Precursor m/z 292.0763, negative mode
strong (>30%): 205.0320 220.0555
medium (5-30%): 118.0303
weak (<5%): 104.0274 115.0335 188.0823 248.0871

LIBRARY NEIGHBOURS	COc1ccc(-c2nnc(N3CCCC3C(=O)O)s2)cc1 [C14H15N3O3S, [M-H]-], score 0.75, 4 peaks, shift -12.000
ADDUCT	[M-H]-
NEUTRAL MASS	293.0834
CANDIDATE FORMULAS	C13H15N3O3S (+0.6 ppm), C10H16FN3O4S (-3.3 ppm), C12H20ClNO3S (-5.7 ppm), C10H17Cl2N5O (+8.7 ppm); 44 CHNOPSFCl formulas within 10 ppm
FORMULA	C13H15N3O3S
FRAGMENTS	248.0871 C12H14N3OS-, 220.0555 C10H10N3OS-
GROUPS	carboxylic acid, methoxy, thioether, benzene ring
SMILES	COc1ccc(-c2nnc(SC(C)C(=O)O)n2C)cc1
INSTRUMENT	Bruker timsTOF Pro 2
COLLISION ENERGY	20/40/60 eV combined
CCS	172.8
